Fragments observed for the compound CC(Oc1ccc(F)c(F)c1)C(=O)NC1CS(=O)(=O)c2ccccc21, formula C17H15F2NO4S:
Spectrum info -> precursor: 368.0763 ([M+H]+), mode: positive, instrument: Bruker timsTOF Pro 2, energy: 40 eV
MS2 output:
|| mz || RelativeIntensity ||
|| 77.039 || 6 ||
|| 91.054 || 5 ||
|| 103.055 || 52 ||
|| 109.045 || 13 ||
|| 111.026 || 9 ||
|| 113.020 || 4 ||
|| 127.036 || 19 ||
|| 129.051 || 33 ||
|| 137.004 || 3 ||
|| 137.040 || 8 ||
|| 139.021 || 4 ||
|| 157.046 || 100 ||
|| 167.017 || 41 ||
|| 184.044 || 7 ||
Collision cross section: 177.9
